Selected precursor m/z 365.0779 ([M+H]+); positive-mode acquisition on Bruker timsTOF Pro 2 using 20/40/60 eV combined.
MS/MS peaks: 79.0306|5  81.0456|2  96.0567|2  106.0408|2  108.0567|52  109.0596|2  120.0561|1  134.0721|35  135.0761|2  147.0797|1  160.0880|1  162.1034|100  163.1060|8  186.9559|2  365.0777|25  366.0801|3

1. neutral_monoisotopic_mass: 364.0699
2. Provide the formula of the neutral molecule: C16H18BrFN4
3. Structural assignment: Fc1ccc(Br)cc1CNC1CCN(c2ncccn2)CC1
